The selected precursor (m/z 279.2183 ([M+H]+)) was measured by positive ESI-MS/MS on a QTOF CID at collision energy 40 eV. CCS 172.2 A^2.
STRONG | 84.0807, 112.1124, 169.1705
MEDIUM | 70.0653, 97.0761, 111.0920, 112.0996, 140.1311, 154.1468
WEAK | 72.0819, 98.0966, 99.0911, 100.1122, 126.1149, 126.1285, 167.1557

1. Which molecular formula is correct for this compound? C15H26N4O
2. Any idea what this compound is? 1-[1-(3-cyclopropyl-1,2,4-oxadiazol-5-yl)ethyl]-4-(2-methylpropyl)piperazine
3. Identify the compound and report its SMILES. CC(C)CN1CCN(C(C)c2nc(C3CC3)no2)CC1
